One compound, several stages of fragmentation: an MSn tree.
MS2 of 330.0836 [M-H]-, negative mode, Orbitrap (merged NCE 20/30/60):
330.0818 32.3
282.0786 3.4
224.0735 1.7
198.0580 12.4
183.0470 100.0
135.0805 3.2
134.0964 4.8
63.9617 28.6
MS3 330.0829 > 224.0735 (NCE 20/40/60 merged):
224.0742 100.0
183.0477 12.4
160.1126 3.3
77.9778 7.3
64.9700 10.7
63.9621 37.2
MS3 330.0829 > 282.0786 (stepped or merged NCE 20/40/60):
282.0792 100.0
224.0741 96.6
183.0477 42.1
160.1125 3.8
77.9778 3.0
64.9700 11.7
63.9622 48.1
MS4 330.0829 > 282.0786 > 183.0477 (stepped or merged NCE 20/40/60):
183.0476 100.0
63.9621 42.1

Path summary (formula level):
C14H20NO4S2- -(C3H6O2S)-> C11H14NO2S-
C14H20NO4S2- -(CH4S)-> C13H16NO4S- -(C4H5NO2)-> C9H11O2S-
- Determine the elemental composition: C14H21NO4S2
- Proposed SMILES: CSCCC(NS(=O)(=O)c1ccc(C(C)C)cc1)C(=O)O
